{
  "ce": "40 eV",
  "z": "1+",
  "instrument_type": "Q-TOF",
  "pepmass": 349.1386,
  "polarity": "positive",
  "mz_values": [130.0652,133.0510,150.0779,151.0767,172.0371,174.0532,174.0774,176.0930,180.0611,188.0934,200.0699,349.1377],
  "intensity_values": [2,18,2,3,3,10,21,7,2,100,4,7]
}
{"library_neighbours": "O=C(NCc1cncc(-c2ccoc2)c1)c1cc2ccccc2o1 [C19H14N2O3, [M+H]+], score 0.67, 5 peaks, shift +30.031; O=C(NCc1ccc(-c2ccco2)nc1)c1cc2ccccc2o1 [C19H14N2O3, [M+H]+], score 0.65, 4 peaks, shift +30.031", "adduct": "[M+H]+", "formula": "C16H15F3N6", "smiles": "Cn1ncc2c(NC3CN(c4ccc(C(F)(F)F)cc4)C3)ncnc21"}
